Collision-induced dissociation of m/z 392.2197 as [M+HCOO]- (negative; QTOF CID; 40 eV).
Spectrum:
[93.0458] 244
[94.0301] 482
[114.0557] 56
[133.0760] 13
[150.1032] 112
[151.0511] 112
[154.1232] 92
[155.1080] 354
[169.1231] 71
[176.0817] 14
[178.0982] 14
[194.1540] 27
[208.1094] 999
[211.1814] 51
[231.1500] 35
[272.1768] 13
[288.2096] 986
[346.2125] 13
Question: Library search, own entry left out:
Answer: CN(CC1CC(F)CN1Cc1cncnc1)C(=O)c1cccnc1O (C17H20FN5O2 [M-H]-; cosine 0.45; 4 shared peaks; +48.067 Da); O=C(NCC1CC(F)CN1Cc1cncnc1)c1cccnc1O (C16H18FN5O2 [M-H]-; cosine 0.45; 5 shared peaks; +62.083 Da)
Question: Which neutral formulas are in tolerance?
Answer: C19H29N3O3 (+1.7 ppm), C19H29F4N (-6.1 ppm), C24H29NO (-9.8 ppm); 20 CHNOPSFCl formulas within 10 ppm
Question: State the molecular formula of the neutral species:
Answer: C19H29N3O3
Question: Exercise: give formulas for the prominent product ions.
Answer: 288.2096 C17H26N3O-, 208.1094 C10H14N3O2-, 94.0301 C5H4NO-
Question: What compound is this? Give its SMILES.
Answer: CC(CNC(=O)C1CCC(C)(C)CC1)NC(=O)COc1cccnc1
Question: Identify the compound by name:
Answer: N-[(2R)-1-[(4,4-dimethylcyclohexyl)formamido]propan-2-yl]-2-(pyridin-3-yloxy)acetamide
